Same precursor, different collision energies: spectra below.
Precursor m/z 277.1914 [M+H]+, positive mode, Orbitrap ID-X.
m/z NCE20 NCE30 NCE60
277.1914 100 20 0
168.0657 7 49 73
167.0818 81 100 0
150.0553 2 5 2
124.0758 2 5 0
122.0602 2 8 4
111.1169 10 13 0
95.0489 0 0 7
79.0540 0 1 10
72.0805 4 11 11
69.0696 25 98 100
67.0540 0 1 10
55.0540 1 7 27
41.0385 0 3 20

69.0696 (C5H9+) becomes the base peak at high energy, while 277.1914 (C16H25N2O2+) holds that role at low energy.
FORMULA: C16H24N2O2
SMILES: CC1CCCCC1CNC(=O)c1noc2c1CCCC2
